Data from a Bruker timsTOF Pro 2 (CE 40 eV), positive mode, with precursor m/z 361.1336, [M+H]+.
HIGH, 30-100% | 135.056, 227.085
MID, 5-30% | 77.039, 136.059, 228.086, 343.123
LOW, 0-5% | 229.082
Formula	C17H20N4O3S
Smiles	COC(=O)c1sc(NC(=O)c2cc(C3CC3)[nH]n2)nc1C1CCCC1
